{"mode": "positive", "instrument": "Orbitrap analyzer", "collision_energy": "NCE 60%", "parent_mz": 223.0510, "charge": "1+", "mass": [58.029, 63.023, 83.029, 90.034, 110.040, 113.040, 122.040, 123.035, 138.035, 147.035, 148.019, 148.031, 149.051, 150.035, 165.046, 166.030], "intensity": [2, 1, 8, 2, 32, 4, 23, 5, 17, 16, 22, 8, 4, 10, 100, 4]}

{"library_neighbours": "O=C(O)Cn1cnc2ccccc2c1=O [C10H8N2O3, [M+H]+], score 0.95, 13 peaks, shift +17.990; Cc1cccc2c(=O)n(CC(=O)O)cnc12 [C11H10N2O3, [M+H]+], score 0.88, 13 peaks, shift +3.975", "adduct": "[M+H]+", "neutral_mass": "222.0441", "formula": "C10H7FN2O3", "fragments": "165.046 C8H6FN2O+; 148.019 C8H3FNO+; 147.035 C8H4FN2+", "smiles": "O=C(O)Cn1cnc2ccc(F)cc2c1=O"}
